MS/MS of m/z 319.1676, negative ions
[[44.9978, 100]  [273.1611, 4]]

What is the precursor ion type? [M+HCOO]-
What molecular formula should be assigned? C16H22N2O2
Precursor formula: C17H23N2O4-
Structural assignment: Cc1cccc(C)c1CCNC(=O)C1CCNC(=O)C1
MS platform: Orbitrap ID-X
Energy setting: stepped or merged NCE 15/20/60
